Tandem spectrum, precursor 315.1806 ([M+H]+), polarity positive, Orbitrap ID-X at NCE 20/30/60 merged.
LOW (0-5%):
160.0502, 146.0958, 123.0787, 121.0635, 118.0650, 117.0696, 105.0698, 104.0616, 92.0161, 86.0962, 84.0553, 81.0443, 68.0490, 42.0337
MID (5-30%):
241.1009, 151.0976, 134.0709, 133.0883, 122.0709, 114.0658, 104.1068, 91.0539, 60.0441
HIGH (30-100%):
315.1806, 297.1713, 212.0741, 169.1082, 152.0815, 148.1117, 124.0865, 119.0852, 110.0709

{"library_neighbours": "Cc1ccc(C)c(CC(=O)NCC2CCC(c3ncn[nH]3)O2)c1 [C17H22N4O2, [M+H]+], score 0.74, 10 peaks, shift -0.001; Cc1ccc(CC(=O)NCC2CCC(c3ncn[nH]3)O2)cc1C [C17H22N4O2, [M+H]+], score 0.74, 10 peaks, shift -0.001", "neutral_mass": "314.1743", "candidate_formulas": "C17H22N4O2 (-3.0 ppm), C10H27FN6S2 (+3.4 ppm), C11H27ClN4O4 (+3.9 ppm), C10H27N4O5P (+4.5 ppm); 16 CHNOPSFCl formulas within 5 ppm", "formula": "C17H22N4O2", "fragments": "169.1082 C7H13N4O+, 152.0815 C7H10N3O+, 148.1117 C10H14N+, 124.0865 C6H10N3+, 119.0852 C9H11+", "diagnostic_ions": "91.0539 = benzyl/tropylium", "name": "rac-2-(3,4-dimethylphenyl)-N-[(3R,4R)-4-(5-methyl-1H-1,2,4-triazol-3-yl)oxolan-3-yl]acetamide", "smiles": "Cc1nc(C2COCC2NC(=O)Cc2ccc(C)c(C)c2)n[nH]1"}
